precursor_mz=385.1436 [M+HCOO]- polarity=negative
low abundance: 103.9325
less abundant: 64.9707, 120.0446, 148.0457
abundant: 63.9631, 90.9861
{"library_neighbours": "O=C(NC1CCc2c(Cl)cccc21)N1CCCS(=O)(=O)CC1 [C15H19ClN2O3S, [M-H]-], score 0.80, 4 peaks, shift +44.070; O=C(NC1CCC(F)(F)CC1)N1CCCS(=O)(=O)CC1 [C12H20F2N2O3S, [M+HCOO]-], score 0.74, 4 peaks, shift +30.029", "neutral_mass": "340.1457", "formula": "C16H24N2O4S", "groups": "sulfone; methoxy; urea; benzene ring", "smiles": "C(C)C(NC(=O)NCC1CCS(=O)(=O)C1)c1ccc(OC)cc1", "instrument": "Bruker timsTOF Pro 2", "collision_energy": "60 eV", "ccs": "192.8"}
